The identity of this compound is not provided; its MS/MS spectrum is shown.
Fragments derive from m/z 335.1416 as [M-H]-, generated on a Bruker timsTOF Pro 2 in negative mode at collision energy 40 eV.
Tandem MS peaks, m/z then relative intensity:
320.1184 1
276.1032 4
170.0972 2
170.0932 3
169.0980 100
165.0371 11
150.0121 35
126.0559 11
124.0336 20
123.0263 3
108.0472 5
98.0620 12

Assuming [M-H]-, what neutral mass results? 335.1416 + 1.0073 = 336.1489 Da.
Formula: C17H21FN2O4, +1.0 ppm, RDBE 8 (one of 51 candidates at 10 ppm).
Candidate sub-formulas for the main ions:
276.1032 C15H15FNO3-, loss of C2H5NO
169.0980 C8H13N2O2-, loss of C9H7FO2
165.0371 C9H6FO2-, loss of C8H14N2O2
150.0121 C8H3FO2-, loss of C9H17N2O2
126.0559 C6H8NO2-, loss of C11H12FNO2
124.0336 C7H5FO-, loss of C10H15N2O3
98.0620 C5H8NO-, loss of C12H12FNO3
Rough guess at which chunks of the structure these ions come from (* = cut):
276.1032 *Oc1ccc(CC(=O)N2CC3COCCC3(*)C2)cc1F
169.0980 *N1CC2COCCC2(C(N)=O)C1
165.0371 *C(=O)Cc1ccc(OC)c(F)c1
150.0121 *Oc1ccc(CC(*)=O)cc1F
Everything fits (3aR,7aR)-2-[2-(3-fluoro-4-methoxyphenyl)acetyl]-octahydropyrano[3,4-c]pyrrole-7a-carboxamide, C17H21FN2O4, SMILES COc1ccc(CC(=O)N2CC3COCCC3(C(N)=O)C2)cc1F.
